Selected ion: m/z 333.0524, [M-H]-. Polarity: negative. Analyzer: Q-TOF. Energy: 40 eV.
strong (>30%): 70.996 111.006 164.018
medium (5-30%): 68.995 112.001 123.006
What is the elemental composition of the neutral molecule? C13H13F3N2O3S. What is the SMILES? Cc1sc(-c2ccco2)nc1C(=O)NCCC(O)C(F)(F)F.
